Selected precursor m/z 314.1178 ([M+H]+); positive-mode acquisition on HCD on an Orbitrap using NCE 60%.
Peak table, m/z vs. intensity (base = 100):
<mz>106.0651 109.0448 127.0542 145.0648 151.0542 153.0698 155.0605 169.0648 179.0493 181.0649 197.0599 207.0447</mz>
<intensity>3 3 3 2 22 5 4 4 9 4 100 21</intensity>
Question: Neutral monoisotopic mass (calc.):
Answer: 313.1103
Question: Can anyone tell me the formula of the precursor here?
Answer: C21H16NO2+
Question: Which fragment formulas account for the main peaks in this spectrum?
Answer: 207.0447 C14H7O2+; 181.0649 C13H9O+; 179.0493 C13H7O+; 153.0698 C12H9+; 151.0542 C12H7+
Question: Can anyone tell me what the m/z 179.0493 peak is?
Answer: C13H7O+
Question: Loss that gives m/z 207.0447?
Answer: C7H9N
Question: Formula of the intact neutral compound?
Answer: C21H15NO2
Question: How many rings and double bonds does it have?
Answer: 15
Question: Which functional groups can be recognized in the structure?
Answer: amide; ketone; benzene ring
Question: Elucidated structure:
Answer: Cc1ccc(NC(=O)c2cccc3c2-c2ccccc2C3=O)cc1
